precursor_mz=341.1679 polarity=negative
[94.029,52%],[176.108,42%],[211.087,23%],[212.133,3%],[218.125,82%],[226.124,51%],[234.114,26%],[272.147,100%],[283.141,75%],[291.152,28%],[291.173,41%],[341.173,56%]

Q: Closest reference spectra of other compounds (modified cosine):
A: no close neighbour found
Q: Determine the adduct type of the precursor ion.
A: [M-H]-
Q: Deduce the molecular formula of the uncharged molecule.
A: C17H24F2N2O3
Q: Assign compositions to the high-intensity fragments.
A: 291.173 C16H23N2O3-
Q: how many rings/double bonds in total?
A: 6
Q: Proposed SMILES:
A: CC(C)(C)c1ccc(C(=O)NCC(=O)NC(CCO)C(F)F)cc1
Q: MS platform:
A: Bruker timsTOF Pro 2
Q: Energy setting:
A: stepped 20/40/60 eV
Q: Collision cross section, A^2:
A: 207.7
